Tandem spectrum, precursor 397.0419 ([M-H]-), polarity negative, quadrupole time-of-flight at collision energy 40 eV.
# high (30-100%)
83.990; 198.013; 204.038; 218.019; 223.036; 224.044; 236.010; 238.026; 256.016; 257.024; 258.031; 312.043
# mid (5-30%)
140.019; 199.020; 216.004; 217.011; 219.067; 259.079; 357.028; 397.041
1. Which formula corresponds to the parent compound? C13H14F4N4O2S2
2. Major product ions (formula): 312.043 C10H10F4N3O2S-, 238.026 C10H6F2N3S-, 236.010 C10H4F2N3S-
3. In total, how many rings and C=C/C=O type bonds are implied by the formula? 7
4. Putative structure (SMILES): O=S(=O)(NCCCF)c1cnc(NCc2nccs2)c(C(F)(F)F)c1
